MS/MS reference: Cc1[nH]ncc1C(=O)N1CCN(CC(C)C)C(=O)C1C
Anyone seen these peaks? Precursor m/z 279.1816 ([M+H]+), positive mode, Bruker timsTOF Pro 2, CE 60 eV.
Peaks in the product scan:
82.0291 8 C4H4NO+
100.1121 3 C6H14N+
109.0399 100 C5H5N2O+
152.0825 2 C7H10N3O+
